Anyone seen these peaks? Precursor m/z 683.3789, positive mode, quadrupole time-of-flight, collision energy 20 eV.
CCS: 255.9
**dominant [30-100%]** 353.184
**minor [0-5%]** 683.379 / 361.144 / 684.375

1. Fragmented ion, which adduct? [2M+Na]+
2. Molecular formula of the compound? C19H26N2O3
3. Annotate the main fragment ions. 353.184 C19H26N2NaO3+
